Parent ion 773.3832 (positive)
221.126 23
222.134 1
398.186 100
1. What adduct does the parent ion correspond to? [2M+Na]+
2. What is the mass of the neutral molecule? 375.1958
3. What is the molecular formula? C20H26FN3O3
4. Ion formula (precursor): C40H52F2N6NaO6+
5. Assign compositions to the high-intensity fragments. 398.186 C20H26FN3NaO3+, 221.126 C10H18N2NaO2+
6. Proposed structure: O=C(NC1CCc2c(F)cccc21)N1CCC(C(=O)N2CCOCC2)CC1
7. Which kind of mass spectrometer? Bruker timsTOF Pro 2
8. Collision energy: 60 eV
9. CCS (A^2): 268.1
